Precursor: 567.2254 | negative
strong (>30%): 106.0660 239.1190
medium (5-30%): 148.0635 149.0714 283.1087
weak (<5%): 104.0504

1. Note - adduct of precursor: [2M-H]-
2. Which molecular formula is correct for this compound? C16H16N2O3
3. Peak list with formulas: 283.1087 C16H15N2O3-; 239.1190 C15H15N2O-; 149.0714 C8H9N2O-; 106.0660 C7H8N-; 104.0504 C7H6N-
4. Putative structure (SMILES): Cc1ccc(C(=O)NCc2cccc(C(=O)O)c2)c(C)n1
5. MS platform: Bruker timsTOF Pro 2
6. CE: 60 eV
7. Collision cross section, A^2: 237.8
